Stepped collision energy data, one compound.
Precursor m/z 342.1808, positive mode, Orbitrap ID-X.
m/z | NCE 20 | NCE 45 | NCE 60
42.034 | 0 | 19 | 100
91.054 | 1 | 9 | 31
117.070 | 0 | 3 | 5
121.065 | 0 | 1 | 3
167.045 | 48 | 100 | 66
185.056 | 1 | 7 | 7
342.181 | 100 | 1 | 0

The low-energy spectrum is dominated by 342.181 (C19H24N3O3+), the high-energy spectrum by 42.034 (C2H4N+).
{"adduct": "[M+H]+", "fragments": "167.045 C7H7N2O3+, 91.054 C7H7+, 42.034 C2H4N+", "formula": "C19H23N3O3", "smiles": "COc1ncnc(OC)c1C(=O)N1CCC(Cc2ccccc2)CC1"}
